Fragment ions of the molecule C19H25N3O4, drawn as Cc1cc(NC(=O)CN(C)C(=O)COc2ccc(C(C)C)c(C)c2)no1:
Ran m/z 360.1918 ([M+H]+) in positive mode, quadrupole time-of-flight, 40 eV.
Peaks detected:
Big peaks [over 30%] at m/z 121.066 [C8H9O+] 163.113 [C11H15O+] 192.102 [C11H14NO2+].
Mid-size peaks [5 to 30%] at m/z 93.070 [C7H9+] 105.071 [C8H9+] 112.040 [C5H6NO2+] 133.102 [C10H13+] 135.081 [C9H11O+] 149.060 [C9H9O2+] 206.154 [C13H20NO+].
Small peaks [up to 5%] at m/z 107.050 [C7H7O+] 111.056 [C5H7N2O+].
